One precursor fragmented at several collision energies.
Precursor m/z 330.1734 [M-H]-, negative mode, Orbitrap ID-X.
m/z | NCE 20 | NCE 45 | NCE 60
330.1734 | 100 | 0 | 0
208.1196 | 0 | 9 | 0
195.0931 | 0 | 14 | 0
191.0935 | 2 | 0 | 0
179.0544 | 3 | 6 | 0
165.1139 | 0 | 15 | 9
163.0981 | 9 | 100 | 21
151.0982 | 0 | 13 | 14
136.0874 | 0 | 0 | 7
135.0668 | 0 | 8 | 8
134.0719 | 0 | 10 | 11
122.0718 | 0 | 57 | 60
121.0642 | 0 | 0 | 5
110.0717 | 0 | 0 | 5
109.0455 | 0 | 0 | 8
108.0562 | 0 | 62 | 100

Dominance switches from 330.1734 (C17H21FN5O-) to 108.0562 (C5H6N3-) across the collision energy range.
Fragments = 165.1139 C8H13N4-; 163.0981 C8H11N4-; 151.0982 C7H11N4-; 134.0719 C7H8N3-; 122.0718 C6H8N3-; 108.0562 C5H6N3-
Formula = C17H22FN5O
Smiles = Cc1nc(C2CCN(CC(=O)NCc3ccc(C)c(F)c3)C2)n[nH]1
